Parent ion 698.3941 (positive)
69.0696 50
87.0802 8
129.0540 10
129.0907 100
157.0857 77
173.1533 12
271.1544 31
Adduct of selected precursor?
[M+NH4]+
Monoisotopic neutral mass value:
680.3619
Molecular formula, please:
C32H56O15
Assign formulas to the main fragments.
271.1544 C14H23O5+; 173.1533 C10H21O2+; 157.0857 C8H13O3+; 129.0907 C7H13O2+; 69.0696 C5H9+
What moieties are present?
ester; alcohol
Structural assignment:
CCC(C)C(OC(C)=O)C(=O)OC(C(=O)OC(C(=O)OC(C(=O)OCC(O)C(O)C(O)C(O)CO)C(C)CC)C(C)CC)C(C)CC
Instrument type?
Orbitrap ID-X
Which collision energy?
30% (normalized)
